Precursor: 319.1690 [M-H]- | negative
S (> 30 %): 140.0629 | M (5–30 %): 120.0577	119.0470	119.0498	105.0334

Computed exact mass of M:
320.1761
Formula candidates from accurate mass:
C15H21FN6O (+0.6 ppm), C17H25ClN4 (-1.6 ppm), C15H29O5P (+3.2 ppm), C17H27F3S (-7.1 ppm); 27 CHNOPSFCl formulas within 10 ppm
Anyone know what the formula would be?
C15H21FN6O
What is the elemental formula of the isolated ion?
C15H20FN6O-
Write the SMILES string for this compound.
Cc1nc(C)c(F)c(NCC2CC(c3nncn3C)CC2O)n1
MS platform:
Bruker timsTOF Pro 2
Which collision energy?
60 eV
CCS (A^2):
174.0
